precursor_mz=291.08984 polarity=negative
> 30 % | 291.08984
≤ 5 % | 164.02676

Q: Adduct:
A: [M-H]-
Q: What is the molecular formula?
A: C15H17ClN2O2
Q: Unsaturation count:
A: 8
Q: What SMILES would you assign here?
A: O=C(Cc1c[nH]c2cc(Cl)ccc12)NCC1CCOC1
Q: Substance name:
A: 2-(6-chloro-1H-indol-3-yl)-N-[(oxolan-3-yl)methyl]acetamide
Q: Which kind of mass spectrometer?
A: Orbitrap ID-X
Q: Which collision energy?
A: NCE 20%
